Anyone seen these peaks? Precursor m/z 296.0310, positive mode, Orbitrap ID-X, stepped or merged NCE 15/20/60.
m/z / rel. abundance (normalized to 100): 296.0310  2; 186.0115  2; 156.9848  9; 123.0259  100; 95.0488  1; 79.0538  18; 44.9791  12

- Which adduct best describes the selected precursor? [M+H-H2O]+
- Which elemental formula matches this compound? C14H13ClFNO2S
- Annotated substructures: amide; alcohol; benzene ring; thiophene; aryl fluoride; aryl chloride
- What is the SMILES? O=C(NCCC(O)c1cccs1)c1c(F)cccc1Cl
